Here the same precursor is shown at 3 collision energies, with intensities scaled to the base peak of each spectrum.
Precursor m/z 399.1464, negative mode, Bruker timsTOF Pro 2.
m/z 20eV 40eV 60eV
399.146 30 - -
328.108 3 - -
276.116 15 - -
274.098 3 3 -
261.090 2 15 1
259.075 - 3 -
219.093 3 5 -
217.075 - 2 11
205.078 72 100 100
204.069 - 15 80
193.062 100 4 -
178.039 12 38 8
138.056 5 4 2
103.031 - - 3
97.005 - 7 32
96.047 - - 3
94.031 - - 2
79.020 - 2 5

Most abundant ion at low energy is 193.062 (C9H9N2O3-); at high energy it is 205.078 (C14H9N2-).
{"adduct": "[M-H]-", "formula": "C23H20N4O3", "smiles": "CN(CC(=O)NCc1ccco1)C(=O)c1cc(-c2cccnc2)nc2ccccc12", "name": "N-[(furan-2-yl)methyl]-2-{N-methyl-1-[2-(pyridin-3-yl)quinolin-4-yl]formamido}acetamide"}
